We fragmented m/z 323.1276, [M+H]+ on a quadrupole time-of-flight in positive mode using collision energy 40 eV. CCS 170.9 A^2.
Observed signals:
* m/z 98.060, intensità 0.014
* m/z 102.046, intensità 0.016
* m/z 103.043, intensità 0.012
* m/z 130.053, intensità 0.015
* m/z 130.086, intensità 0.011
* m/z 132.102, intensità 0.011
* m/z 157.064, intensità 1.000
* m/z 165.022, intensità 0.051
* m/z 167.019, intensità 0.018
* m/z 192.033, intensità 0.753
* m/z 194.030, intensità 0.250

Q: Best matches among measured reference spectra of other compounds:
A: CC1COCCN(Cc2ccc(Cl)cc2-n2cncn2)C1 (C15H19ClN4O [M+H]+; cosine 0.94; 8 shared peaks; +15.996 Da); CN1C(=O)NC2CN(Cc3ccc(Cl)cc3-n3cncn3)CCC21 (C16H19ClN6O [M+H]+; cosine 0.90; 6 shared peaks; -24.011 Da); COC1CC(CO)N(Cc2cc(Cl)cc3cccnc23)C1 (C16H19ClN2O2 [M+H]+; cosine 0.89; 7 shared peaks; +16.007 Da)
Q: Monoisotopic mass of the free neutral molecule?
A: 322.1197
Q: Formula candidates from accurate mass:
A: C12H22N2O6S (+1.4 ppm), C15H19ClN4O2 (+2.1 ppm), C13H24ClN2O3P (-3.1 ppm), C18H15FN4O (-8.3 ppm), C10H21F3N2O4S (+9.0 ppm); 58 CHNOPSFCl formulas within 10 ppm
Q: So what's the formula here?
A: C15H19ClN4O2
Q: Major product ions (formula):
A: 192.033 C9H7ClN3+
Q: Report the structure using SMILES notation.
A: COC1CC(CO)N(Cc2ccc(Cl)cc2-n2cncn2)C1
